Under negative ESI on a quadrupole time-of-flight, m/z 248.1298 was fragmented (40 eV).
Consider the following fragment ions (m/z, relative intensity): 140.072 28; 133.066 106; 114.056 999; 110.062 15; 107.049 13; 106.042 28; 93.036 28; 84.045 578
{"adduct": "[M-H]-", "formula": "C14H19NO3", "smiles": "CC(Cc1ccc(O)cc1)NC(=O)C1CCOC1"}
